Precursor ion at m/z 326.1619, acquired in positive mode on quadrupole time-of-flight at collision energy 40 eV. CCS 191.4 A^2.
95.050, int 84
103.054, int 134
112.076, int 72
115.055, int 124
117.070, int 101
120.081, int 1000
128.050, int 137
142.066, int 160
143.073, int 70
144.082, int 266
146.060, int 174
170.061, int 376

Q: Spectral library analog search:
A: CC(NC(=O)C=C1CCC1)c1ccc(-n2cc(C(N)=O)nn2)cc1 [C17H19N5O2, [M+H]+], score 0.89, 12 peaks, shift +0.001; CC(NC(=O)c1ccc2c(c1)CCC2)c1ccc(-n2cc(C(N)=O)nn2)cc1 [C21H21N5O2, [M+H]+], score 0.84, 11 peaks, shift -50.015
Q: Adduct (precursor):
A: [M+H]+
Q: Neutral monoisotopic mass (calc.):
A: 325.1539
Q: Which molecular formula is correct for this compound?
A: C17H19N5O2
Q: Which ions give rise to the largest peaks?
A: 170.061 C11H8NO+, 146.060 C9H8NO+, 144.082 C10H10N+, 142.066 C10H8N+, 120.081 C8H10N+
Q: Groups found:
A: amide, benzene ring
Q: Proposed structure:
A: CC(NC(=O)C1=CCCC1)c1ccc(-n2cc(C(N)=O)nn2)cc1
